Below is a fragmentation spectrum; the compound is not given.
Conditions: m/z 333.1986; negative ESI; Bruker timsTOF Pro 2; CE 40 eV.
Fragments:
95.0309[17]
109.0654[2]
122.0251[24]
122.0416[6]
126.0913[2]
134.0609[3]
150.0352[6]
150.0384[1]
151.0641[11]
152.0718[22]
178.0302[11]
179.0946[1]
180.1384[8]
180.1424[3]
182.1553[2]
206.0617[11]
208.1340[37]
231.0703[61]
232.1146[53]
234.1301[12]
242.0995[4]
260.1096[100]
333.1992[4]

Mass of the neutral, [M-H]- basis: 333.1986 + 1.0073 = 334.2059 Da
At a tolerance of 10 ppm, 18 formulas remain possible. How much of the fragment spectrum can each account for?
C19H27FN2O2 +0.7 ppm, 88%
C14H28ClFN6 +3.2 ppm, 70%
C22H26N2O +4.1 ppm, 65%
C12H24F2N8O +5.3 ppm, 65%
C14H30N4O3S +6.0 ppm, 66%
C19H27FN2O2 was retained as the molecular formula: +0.7 ppm, RDBE 7, best fragment agreement.
Assigned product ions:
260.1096 C15H15FNO2-, loss of C4H11N
234.1301 C14H17FNO-, loss of C5H9NO
232.1146 C14H15FNO-, loss of C5H11NO
231.0703 C13H10FNO2-, loss of C6H16N
208.1340 C12H18NO2-, loss of C7H8FN
206.0617 C11H9FNO2-, loss of C8H17N
152.0718 C8H10NO2-, loss of C11H16FN
151.0641 C8H9NO2-, loss of C11H17FN
95.0309 C6H4F-, loss of C13H22N2O2
The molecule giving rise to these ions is CC(C)(C)NC(=O)CC1(C(=O)NCc2ccc(F)cc2)CCCC1 (C19H27FN2O2).
